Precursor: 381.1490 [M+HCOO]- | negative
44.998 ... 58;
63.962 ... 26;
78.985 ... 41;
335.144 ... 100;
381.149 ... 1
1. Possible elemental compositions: C17H24N2O3S (+0.1 ppm), C15H26FO5P (+1.8 ppm), C18H17FN6 (+2.7 ppm); 24 CHNOPSFCl formulas within 5 ppm
2. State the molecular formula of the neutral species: C17H24N2O3S
3. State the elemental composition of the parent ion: C18H25N2O5S-
4. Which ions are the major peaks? 335.144 C17H23N2O3S-, 78.985 CH3O2S-, 63.962 O2S-
5. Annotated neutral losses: CH2O2 (formic acid from the adduct) to 335.144
6. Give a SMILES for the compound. O=C(NC1CCS(=O)(=O)C1)N1CCC(Cc2ccccc2)CC1
7. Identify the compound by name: 4-benzyl-N-(1,1-dioxo-1lambda6-thiolan-3-yl)piperidine-1-carboxamide
8. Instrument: Orbitrap ID-X
9. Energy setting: NCE 15/20/60 merged
